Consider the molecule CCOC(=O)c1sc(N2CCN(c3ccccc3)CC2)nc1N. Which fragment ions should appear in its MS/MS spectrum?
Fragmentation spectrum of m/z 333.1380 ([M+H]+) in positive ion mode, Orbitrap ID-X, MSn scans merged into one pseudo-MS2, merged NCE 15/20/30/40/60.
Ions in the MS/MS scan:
strong (>30%): 287.096 333.138
medium (5-30%): 120.080 142.043 144.081 168.022 188.118 261.117
